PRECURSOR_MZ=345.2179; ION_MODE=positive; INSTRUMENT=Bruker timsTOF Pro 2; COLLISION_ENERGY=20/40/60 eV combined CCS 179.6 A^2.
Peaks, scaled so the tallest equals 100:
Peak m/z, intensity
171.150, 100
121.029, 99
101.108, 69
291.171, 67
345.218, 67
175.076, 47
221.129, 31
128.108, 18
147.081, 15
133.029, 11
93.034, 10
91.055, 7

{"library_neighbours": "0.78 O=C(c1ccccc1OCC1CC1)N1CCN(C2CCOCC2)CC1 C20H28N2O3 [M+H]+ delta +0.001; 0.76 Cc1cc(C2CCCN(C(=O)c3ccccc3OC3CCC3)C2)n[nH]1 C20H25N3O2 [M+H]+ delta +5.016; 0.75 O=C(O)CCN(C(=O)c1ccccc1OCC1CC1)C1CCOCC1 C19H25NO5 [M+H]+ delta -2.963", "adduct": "[M+H]+", "candidate_formulas": "C20H28N2O3 (+1.8 ppm), C17H32ClF3O (+3.6 ppm), C18H25FN6 (-5.4 ppm); 27 CHNOPSFCl formulas within 10 ppm", "formula": "C20H28N2O3", "fragments": "171.150 C9H19N2O+; 121.029 C7H5O2+; 101.108 C5H13N2+", "smiles": "CC(C)C(=O)N1CCCN(C(=O)c2ccccc2OCC2CC2)CC1", "name": "1-{4-[2-(cyclopropylmethoxy)benzoyl]-1,4-diazepan-1-yl}-2-methylpropan-1-one"}
